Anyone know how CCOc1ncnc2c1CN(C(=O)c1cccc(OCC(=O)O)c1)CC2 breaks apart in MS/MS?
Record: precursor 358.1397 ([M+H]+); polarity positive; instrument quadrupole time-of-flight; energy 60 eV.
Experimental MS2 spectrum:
mass/charge,Height
65.0384,8
77.0399,11
79.0548,6
80.0498,43
92.0275,7
93.0346,15
96.0456,19
105.0355,14
107.0485,7
108.0455,46
109.0291,59
121.0288,8
123.0568,100
151.0400,32
179.0353,55
